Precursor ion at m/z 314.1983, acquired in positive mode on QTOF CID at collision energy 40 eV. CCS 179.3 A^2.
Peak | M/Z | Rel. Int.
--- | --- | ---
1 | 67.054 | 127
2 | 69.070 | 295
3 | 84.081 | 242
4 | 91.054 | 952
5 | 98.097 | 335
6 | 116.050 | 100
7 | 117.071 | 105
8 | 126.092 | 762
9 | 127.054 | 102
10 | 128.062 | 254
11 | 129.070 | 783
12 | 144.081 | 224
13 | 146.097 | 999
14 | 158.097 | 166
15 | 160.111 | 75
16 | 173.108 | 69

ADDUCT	[M+H]+
FORMULA	C17H23N5O
SMILES	c1ccc(CCCc2nnnn2CC(=O)NCC2CCC2)cc1
NAME	N-(cyclobutylmethyl)-2-[5-(3-phenylpropyl)-1H-1,2,3,4-tetrazol-1-yl]acetamide
